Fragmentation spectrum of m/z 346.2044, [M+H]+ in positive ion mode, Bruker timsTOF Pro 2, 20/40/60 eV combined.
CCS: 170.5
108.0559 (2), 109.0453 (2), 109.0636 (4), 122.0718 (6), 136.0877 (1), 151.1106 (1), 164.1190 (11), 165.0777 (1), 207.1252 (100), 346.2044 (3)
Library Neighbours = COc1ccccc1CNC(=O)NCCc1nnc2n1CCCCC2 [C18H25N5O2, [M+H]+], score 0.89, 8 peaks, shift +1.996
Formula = C18H24FN5O
Smiles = CN(Cc1ccc(F)cc1)C(=O)NCCc1nnc2n1CCCCC2
